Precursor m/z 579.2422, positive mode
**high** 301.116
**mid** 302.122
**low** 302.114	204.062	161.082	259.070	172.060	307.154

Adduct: [2M+Na]+
Formula: C14H18N2O4
Fragments: 301.116 C14H18N2NaO4+
Smiles: CC(C)Oc1cccnc1C(=O)N1CCC(C(=O)O)C1
Instrument: Bruker timsTOF Pro 2
Collision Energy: 20/40/60 eV combined
